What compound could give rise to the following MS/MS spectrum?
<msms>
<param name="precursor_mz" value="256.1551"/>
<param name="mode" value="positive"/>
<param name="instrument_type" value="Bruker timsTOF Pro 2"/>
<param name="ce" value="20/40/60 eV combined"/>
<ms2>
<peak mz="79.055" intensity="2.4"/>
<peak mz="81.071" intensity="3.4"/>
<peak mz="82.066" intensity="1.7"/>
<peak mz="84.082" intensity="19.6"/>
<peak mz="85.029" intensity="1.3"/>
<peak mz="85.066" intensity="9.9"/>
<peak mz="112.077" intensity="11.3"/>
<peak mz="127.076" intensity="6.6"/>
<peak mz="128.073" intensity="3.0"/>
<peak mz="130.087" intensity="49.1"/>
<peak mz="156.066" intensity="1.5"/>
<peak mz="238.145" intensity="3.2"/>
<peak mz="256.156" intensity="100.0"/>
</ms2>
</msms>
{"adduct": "[M+H]+", "neutral_mass": "255.1471", "precursor_ion": "C13H22NO4+", "fragments": "130.087 C6H12NO2+, 112.077 C6H10NO+, 84.082 C5H10N+", "formula": "C13H21NO4", "rdbe": "4", "groups": "carboxylic acid, amide, pyrrolidine", "smiles": "CC1(C(=O)O)CCN(C(=O)CC2CCCCO2)C1", "name": "3-methyl-1-[2-(oxan-2-yl)acetyl]pyrrolidine-3-carboxylic acid"}
